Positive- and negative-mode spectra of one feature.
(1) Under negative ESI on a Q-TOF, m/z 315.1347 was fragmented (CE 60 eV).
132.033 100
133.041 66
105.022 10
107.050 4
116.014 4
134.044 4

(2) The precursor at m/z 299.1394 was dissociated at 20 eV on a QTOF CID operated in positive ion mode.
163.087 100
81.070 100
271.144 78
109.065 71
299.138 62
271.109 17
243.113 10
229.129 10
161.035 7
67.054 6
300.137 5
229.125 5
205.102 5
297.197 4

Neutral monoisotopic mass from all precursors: 316.1420 from 315.1347 as [M-H]-; 316.1427 from 299.1394 as [M+H-H2O]+.
Write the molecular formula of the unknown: C17H20N2O4
Major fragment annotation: from the [M-H]- precursor, 133.041 C7H5N2O-, 132.033 C7H4N2O-, 116.014 C7H2NO-, 107.050 C7H7O-
Proposed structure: CCOc1ccc(C#N)cc1NC(=O)CC1(C(=O)O)CCCC1
